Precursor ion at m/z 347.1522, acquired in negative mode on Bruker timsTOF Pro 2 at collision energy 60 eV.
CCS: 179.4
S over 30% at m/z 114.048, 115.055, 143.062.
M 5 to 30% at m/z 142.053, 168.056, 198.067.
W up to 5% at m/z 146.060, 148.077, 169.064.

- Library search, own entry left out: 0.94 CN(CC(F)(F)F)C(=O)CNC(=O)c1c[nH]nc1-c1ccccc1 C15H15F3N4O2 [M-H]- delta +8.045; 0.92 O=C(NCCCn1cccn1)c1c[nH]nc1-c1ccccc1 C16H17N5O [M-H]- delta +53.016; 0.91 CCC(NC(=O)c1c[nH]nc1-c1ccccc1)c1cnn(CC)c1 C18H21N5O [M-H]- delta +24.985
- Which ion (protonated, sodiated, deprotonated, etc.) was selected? [M-H]-
- Top-ranked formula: C20H20N4O2
- Can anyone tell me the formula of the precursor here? C20H19N4O2-
- What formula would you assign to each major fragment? 168.056 C10H6N3-, 143.062 C9H7N2-, 142.053 C9H6N2-, 115.055 C9H7-, 114.048 C9H6-
- Lost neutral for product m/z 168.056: C10H13NO2
- Write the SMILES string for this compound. c1cccc(-c2n[nH]cc2C(=O)NCCc2cccc(C(=O)NC)c2)c1
- Assigned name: N-{2-[3-(methylcarbamoyl)phenyl]ethyl}-3-phenyl-1H-pyrazole-4-carboxamide
